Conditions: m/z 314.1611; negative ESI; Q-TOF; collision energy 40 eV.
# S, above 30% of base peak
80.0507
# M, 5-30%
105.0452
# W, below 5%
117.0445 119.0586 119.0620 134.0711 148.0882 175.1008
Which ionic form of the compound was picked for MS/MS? [M-H]-. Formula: C16H21N5O2. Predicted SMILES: COC1CC(CNC(=O)c2cc[nH]c2C)N(c2ccncn2)C1. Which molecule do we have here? N-{[(2R,4R)-4-methoxy-1-(pyrimidin-4-yl)pyrrolidin-2-yl]methyl}-2-methyl-1H-pyrrole-3-carboxamide.
